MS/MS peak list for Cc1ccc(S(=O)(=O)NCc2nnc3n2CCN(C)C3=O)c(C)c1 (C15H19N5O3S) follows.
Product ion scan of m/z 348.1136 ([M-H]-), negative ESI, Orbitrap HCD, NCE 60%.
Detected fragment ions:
184.0440   100% = C8H10NO2S-, 120.0818   15%, 79.9809   12% = H2NO2S-, 78.9731   10% = HNO2S-, 67.0298   40%, 63.9622   5% = O2S-
